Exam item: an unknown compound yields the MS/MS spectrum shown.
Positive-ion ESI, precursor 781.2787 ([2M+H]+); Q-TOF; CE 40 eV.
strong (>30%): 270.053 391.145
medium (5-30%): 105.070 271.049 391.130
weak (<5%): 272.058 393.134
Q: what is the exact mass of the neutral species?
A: 390.1362
Q: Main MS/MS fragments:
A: 270.053 C10H12N3O4S+, 105.070 C8H9+
Q: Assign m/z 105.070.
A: C8H9+
Q: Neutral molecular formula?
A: C18H22N4O4S
Q: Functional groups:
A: amide, sulfonamide, benzene ring, pyrimidine
Q: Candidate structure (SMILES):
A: Cc1ccc(CNC(=O)Cn2cnc3c(c2=O)CCN(S(C)(=O)=O)C3)cc1
